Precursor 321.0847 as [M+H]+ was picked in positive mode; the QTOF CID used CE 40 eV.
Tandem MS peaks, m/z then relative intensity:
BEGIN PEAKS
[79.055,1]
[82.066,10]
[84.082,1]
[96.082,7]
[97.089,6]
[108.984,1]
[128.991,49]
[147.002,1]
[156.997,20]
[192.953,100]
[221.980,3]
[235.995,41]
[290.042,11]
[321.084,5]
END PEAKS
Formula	C13H18ClFN2O2S
Smiles	CNCC1CCCN(S(=O)(=O)c2ccc(F)c(Cl)c2)C1
